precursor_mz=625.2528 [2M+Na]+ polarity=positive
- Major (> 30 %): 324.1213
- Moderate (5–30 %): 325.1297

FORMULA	C17H19NO4
PRECURSOR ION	C34H38N2NaO8+
FRAGMENTS	324.1213 C17H19NNaO4+
INSTRUMENT	Bruker timsTOF Pro 2
COLLISION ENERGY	20 eV
CCS	249.2
